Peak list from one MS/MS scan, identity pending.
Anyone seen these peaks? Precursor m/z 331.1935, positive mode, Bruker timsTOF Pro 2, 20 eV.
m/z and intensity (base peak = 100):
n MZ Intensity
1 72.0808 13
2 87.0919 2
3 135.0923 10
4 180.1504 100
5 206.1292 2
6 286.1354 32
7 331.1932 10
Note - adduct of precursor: [M+H]+. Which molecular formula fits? C18H23FN4O. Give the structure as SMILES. c1cccc(CNC(=O)N(CCN(C)C)Cc2cccnc2)c1F.
